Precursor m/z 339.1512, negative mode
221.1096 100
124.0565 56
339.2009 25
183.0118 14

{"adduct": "[M-H]-", "candidate_formulas": "C20H21FN2O2 (-0.7 ppm), C12H25FN4O4S (+1.2 ppm), C22H25ClO (-2.7 ppm), C15H24N4O3S (+4.6 ppm); 23 CHNOPSFCl formulas within 5 ppm", "formula": "C20H21FN2O2", "precursor_ion": "C20H20FN2O2-", "smiles": "Cc1ccc(F)cc1NC(=O)C1CCCN1C(=O)Cc1ccccc1", "instrument": "Orbitrap ID-X", "collision_energy": "NCE 45%"}
